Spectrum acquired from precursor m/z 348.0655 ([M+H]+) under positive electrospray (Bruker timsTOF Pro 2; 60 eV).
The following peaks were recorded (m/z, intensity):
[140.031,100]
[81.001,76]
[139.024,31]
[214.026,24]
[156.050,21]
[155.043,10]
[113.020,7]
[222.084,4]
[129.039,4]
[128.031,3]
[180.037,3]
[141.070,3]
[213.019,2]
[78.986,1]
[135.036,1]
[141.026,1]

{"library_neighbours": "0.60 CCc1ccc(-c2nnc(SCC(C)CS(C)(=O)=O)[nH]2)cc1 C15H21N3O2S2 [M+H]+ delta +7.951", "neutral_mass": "347.0574", "formula": "C13H15F2N3O2S2", "fragments": "214.026 C8H6F2N3S+; 139.024 C4H11OS2+; 113.020 C6H3F2+; 81.001 CH5O2S+", "smiles": "CC(CSc1n[nH]c(-c2cc(F)cc(F)c2)n1)CS(C)(=O)=O"}
